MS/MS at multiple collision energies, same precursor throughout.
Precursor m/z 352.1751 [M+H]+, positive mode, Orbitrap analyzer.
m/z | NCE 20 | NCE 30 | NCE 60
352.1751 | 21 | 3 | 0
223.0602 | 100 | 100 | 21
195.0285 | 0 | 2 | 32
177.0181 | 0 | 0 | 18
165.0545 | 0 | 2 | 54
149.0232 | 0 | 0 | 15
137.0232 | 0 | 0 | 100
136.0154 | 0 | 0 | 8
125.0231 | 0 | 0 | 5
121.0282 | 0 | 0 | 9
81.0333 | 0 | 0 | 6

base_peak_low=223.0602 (C11H11O5+); base_peak_high=137.0232 (C7H5O3+)
Major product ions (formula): 223.0602 C11H11O5+, 195.0285 C9H7O5+, 177.0181 C9H5O4+, 165.0545 C9H9O3+, 149.0232 C8H5O3+, 137.0232 C7H5O3+
Suggest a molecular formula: C18H25NO6
Which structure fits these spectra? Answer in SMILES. CCOc1cc(C(=O)N(C)CC2CCCCO2)ccc1OCC(=O)O
